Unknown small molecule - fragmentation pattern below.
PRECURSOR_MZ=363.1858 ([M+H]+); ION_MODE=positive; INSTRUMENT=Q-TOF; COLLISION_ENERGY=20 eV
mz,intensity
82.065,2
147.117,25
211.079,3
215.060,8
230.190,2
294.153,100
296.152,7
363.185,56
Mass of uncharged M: 362.1776. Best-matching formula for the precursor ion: C18H27N4O2S+. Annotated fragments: 294.153 C16H24NO2S+; 211.079 C11H15O2S+; 147.117 C11H15+. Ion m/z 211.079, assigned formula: C11H15O2S+. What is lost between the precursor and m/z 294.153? C2H3N3. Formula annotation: C18H26N4O2S. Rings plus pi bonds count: 8. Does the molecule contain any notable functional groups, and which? sulfonamide; benzene ring; piperidine. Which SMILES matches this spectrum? Cc1c(C)c(C)c(S(=O)(=O)N2CCCC(n3cncn3)C2)c(C)c1C.
